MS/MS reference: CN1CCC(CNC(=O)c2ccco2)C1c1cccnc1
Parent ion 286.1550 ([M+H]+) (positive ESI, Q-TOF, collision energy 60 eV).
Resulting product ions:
strong (>30%): 96.081 95.013
medium (5-30%): 132.082 130.066 120.081 118.065 117.058 81.058 80.049
weak (<5%): 143.074 103.054 93.057 92.050 91.053 77.040
